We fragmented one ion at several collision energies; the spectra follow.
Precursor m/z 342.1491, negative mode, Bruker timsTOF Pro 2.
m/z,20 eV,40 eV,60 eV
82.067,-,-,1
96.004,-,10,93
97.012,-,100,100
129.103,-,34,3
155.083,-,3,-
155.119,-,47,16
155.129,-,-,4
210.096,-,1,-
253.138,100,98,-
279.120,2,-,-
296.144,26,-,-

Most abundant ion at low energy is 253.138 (C13H21N2OS-); at high energy it is 97.012 (C5H5S-).
{"adduct": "[M+HCOO]-", "fragments": "296.144 C14H22N3O2S-, 253.138 C13H21N2OS-, 155.119 C8H15N2O-, 129.103 C6H13N2O-, 97.012 C5H5S-, 96.004 C5H4S-", "formula": "C14H23N3O2S", "smiles": "CCC(C)C(NC(N)=O)C(=O)NC(C)Cc1cccs1"}
